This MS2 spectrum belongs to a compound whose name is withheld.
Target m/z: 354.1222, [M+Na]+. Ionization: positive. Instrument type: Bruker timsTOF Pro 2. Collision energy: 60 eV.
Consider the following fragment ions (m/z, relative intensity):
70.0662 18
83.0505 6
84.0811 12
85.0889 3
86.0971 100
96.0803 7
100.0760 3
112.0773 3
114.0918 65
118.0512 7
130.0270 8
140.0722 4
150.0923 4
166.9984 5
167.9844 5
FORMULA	C17H18FN3O3
NAME	N-[5-(2-fluorophenyl)-4-methyl-1,2-oxazol-3-yl]-3-(2-oxopyrrolidin-1-yl)propanamide
SMILES	Cc1c(NC(=O)CCN2CCCC2=O)noc1-c1ccccc1F
